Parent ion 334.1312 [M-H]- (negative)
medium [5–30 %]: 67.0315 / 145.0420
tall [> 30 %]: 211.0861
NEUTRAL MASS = 335.1382
FORMULA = C18H17N5O2
FRAGMENTS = 211.0861 C13H11N2O-; 67.0315 C3H3N2-
SMILES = c1cc(C(=O)NCc2ccc(N(C)C(=O)c3ccncc3)cc2)n[nH]1
NAME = N-methyl-N-(4-{[(1H-pyrazol-3-yl)formamido]methyl}phenyl)pyridine-4-carboxamide
INSTRUMENT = Bruker timsTOF Pro 2
COLLISION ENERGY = 40 eV
CCS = 188.4
